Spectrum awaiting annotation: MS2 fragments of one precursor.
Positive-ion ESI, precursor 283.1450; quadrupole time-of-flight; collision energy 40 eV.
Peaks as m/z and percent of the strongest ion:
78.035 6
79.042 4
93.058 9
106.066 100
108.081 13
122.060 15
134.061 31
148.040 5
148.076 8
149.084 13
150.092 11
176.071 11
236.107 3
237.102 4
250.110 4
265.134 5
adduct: [M+H]+
neutral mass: 282.1368
precursor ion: C17H19N2O2+
formula: C17H18N2O2
smiles: c1cncc(C(C)C(=O)N2CCCc3cccc(O)c32)c1
